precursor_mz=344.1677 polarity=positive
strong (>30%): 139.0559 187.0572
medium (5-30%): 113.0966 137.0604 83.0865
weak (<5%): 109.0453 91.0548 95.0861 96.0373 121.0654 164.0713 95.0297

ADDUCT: [M+H]+
FORMULA: C17H23F2NO4
FRAGMENTS: 187.0572 C9H9F2O2+, 139.0559 C8H8FO+, 113.0966 C7H13O+, 109.0453 C7H6F+, 83.0865 C6H11+
SMILES: COc1ccc(CNC(=O)C2OCCC2C(C)C)c(OC(F)F)c1
INSTRUMENT: Bruker timsTOF Pro 2
COLLISION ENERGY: 40 eV
CCS: 174.4
